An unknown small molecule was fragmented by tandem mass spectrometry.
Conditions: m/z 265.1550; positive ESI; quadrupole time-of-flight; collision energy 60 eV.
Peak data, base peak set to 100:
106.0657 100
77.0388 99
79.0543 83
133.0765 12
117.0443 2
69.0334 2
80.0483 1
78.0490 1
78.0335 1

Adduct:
[M+H]+
State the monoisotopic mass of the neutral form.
264.1474
State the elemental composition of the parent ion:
C14H21N2O3+
Q: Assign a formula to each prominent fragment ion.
133.0765 C8H9N2+; 106.0657 C7H8N+; 79.0543 C6H7+; 77.0388 C6H5+
What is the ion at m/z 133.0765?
C8H9N2+
Mass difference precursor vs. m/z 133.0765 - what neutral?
C6H12O3
Chemical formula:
C14H20N2O3
double_bond_equivalents:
6
functional_groups:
amide; alcohol; pyridine
Structure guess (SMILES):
n1c(C(=O)NC2(CCO)CCOC2)ccc(C)c1C
Best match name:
N-[3-(2-hydroxyethyl)oxolan-3-yl]-5,6-dimethylpyridine-2-carboxamide
